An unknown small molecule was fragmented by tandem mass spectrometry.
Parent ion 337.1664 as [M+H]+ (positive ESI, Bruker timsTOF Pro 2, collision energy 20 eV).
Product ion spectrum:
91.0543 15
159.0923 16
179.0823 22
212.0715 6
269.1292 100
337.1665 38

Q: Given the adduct [M+H]+, what is the neutral mass? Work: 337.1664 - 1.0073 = 336.1591 Da.
Accurate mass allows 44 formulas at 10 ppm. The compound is C19H20N4O2 (+1.5 ppm, 12 rings plus double bonds).
What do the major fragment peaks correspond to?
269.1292 C16H17N2O2+, loss of C3H4N2
212.0715 C13H10NO2+, loss of C6H11N3
179.0823 C9H11N2O2+, loss of C10H10N2
91.0543 C7H7+, loss of C12H14N4O2; benzyl/tropylium
Substructure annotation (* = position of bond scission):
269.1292 *CCCNC(=O)c1ccc(OCc2ccccc2)nc1
212.0715 *C(=O)c1ccc(OCc2ccccc2)nc1
91.0543 *Cc1ccccc1
It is 6-(benzyloxy)-N-[3-(1H-imidazol-1-yl)propyl]pyridine-3-carboxamide, C19H20N4O2; SMILES string O=C(NCCCn1ccnc1)c1ccc(OCc2ccccc2)nc1.
